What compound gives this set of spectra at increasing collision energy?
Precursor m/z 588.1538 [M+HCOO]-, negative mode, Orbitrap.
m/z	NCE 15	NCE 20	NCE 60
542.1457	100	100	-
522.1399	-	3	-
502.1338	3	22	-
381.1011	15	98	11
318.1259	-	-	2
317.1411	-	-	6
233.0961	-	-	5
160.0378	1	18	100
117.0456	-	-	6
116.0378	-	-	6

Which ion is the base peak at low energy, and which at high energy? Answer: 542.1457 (C26H23F3N5O3S-) and 160.0378 (C7H5F3N-), respectively.
Question: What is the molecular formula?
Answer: C26H24F3N5O3S
Question: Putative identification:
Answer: PTUPB
Question: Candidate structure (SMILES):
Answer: NS(=O)(=O)c1ccc(-n2nc(CCCNC(=O)Nc3ccc(C(F)(F)F)cc3)cc2-c2ccccc2)cc1
